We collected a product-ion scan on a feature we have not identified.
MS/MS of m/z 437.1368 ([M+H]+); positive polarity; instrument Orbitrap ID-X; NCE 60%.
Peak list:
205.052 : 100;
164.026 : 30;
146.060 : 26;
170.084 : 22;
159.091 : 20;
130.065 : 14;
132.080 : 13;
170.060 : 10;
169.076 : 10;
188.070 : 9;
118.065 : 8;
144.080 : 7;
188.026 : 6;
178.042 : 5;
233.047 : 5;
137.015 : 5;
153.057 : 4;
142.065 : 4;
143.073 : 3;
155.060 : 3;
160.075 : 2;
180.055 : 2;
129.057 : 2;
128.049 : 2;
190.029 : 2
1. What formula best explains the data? C23H21ClN4O3
2. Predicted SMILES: Cc1[nH]nc(-c2ccc(Cl)cc2)c1CC(=O)NC(Cc1c[nH]c2ccccc12)C(=O)O
